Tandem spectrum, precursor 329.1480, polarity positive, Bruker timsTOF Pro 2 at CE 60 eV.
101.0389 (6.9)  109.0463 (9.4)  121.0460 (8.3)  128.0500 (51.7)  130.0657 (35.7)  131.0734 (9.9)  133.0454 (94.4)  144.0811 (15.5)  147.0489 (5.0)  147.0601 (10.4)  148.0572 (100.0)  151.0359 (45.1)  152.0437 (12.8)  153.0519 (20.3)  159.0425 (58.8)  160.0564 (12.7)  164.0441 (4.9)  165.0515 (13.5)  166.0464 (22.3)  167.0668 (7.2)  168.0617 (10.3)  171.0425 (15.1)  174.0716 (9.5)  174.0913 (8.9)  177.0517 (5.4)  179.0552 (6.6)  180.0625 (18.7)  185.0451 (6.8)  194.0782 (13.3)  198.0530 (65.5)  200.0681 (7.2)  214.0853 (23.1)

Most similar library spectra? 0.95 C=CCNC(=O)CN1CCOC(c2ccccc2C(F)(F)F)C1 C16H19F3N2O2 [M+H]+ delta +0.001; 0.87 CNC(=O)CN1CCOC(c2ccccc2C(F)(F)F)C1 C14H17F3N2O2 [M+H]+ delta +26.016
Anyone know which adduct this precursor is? [M+H]+
Formulas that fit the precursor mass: C13H20F4N2O3 (-0.9 ppm), C16H19F3N2O2 (+2.6 ppm), C10H24N4O6S (-2.8 ppm), C11H20ClF3N6 (+5.2 ppm), C11H22F2N4O3S (+8.1 ppm); 50 CHNOPSFCl formulas within 10 ppm
Provide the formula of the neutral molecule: C16H19F3N2O2
Annotate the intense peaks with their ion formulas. 214.0853 C13H12NO2+, 198.0530 C10H7F3N+, 180.0625 C10H8F2N+, 166.0464 C9H6F2N+, 159.0425 C8H6F3+, 151.0359 C9H5F2+, 144.0811 C10H10N+, 130.0657 C9H8N+
double_bond_equivalents: 7
SMILES: O=C(CN1CCOC(c2ccccc2C(F)(F)F)C1)NC1CC1
